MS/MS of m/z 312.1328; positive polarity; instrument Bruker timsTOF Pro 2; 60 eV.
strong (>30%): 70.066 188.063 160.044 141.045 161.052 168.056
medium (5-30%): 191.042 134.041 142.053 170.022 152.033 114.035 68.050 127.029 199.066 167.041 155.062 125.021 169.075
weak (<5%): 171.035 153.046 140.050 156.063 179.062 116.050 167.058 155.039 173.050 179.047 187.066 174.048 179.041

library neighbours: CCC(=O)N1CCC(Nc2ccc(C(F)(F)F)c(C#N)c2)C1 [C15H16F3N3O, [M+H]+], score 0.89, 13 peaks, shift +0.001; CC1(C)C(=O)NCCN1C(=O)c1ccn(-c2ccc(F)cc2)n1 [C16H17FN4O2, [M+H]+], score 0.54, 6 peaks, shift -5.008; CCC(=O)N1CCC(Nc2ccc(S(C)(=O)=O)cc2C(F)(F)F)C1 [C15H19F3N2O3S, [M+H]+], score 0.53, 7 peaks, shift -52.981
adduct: [M+H]+
formula: C15H16F3N3O
fragments: 161.052 C9H6FN2+, 141.045 C9H5N2+, 70.066 C4H8N+
rdbe: 8
smiles: CCC(=O)N1CCC(Nc2cc(C#N)ccc2C(F)(F)F)C1
